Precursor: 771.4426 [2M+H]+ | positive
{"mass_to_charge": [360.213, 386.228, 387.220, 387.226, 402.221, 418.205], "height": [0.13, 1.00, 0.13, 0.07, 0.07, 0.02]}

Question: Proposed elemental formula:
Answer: C22H28FN3O2
Question: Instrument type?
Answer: Bruker timsTOF Pro 2
Question: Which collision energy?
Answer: 40 eV
Question: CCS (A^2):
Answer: 274.4
